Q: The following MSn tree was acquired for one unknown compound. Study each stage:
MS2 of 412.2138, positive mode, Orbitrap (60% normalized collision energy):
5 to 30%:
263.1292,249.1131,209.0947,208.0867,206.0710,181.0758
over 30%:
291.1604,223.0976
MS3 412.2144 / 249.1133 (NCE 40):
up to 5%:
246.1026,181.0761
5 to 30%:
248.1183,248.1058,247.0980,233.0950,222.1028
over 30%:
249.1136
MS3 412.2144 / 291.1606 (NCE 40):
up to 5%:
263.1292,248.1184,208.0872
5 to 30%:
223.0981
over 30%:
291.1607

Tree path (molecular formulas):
C25H26N5O+, minus C10H13NO gives C15H13N4+
C25H26N5O+, minus C7H7NO gives C18H19N4+
1. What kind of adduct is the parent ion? [M+H]+
2. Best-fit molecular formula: C25H25N5O
3. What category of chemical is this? Organoheterocyclic compounds > Pyrroles > Substituted pyrroles
4. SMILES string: c1c(-c2ccccc2)c2ncnc(N3CCCCC3)c2n1CC(=O)Nc1ccccc1
5. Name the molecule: N-PHENYL-2-[7-PHENYL-4-(PIPERIDIN-1-YL)-5H-PYRROLO[3,2-D]PYRIMIDIN-5-YL]ACETAMIDE
